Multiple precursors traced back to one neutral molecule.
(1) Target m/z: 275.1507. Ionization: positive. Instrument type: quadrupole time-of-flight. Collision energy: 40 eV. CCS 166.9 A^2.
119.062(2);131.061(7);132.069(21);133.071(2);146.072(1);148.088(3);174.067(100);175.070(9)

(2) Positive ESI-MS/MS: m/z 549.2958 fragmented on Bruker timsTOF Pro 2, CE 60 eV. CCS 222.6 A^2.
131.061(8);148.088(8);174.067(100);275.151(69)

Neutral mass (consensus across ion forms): 274.1434 from 275.1507 as [M+H]+; 274.1443 from 549.2958 as [2M+H]+
FORMULA	C14H18N4O2
FRAGMENTS	from the [2M+H]+ precursor, 275.151 C14H19N4O2+; 174.067 C9H8N3O+; 148.088 C8H10N3+; 131.061 C8H7N2+
SMILES	O=C(NCc1ccn2ccnc2c1)NC1CCCOC1
